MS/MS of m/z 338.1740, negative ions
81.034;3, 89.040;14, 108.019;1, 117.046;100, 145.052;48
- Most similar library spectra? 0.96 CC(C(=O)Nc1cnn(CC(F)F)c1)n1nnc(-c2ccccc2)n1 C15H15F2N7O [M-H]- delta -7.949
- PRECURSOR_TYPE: [M-H]-
- What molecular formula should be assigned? C17H21N7O
- Can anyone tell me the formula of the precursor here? C17H20N7O-
- RDB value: 11
- State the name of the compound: N-(1-tert-butyl-1H-pyrazol-4-yl)-2-(5-phenyl-2H-1,2,3,4-tetrazol-2-yl)propanamide
- SMILES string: CC(C(=O)Nc1cnn(C(C)(C)C)c1)n1nnc(-c2ccccc2)n1
- Which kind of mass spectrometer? Bruker timsTOF Pro 2
- CE: 40 eV
- Collision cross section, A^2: 195.3
